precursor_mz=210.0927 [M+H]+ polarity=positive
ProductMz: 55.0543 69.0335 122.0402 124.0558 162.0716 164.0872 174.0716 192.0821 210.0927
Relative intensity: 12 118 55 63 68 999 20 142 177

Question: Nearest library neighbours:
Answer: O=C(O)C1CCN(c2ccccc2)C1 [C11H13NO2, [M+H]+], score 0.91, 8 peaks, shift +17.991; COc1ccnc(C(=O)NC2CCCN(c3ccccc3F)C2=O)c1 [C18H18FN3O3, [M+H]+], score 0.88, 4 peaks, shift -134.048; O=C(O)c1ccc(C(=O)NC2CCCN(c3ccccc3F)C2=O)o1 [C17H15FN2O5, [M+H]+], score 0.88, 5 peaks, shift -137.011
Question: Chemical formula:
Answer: C11H12FNO2
Question: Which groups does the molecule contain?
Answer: carboxylic acid; aniline nitrogen; benzene ring; pyrrolidine; aryl fluoride
Question: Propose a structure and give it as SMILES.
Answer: O=C(O)C1CCN(c2ccccc2F)C1
Question: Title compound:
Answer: 1-(2-fluorophenyl)pyrrolidine-3-carboxylic acid
Question: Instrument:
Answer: Orbitrap ID-X
Question: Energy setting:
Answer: NCE 30%
